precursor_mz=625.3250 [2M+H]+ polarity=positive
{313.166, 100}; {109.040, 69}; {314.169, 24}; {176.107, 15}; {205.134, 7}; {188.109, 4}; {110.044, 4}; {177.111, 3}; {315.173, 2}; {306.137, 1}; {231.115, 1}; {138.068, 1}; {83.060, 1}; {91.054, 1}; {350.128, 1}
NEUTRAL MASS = 312.1586
FORMULA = C17H20N4O2
FRAGMENTS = 313.166 C17H21N4O2+; 176.107 C11H14NO+; 109.040 C5H5N2O+
SMILES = Cc1[nH]ncc1C(=O)NCC1CC(=O)N(C)C1c1ccccc1
INSTRUMENT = Bruker timsTOF Pro 2
COLLISION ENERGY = stepped 20/40/60 eV
CCS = 255.9
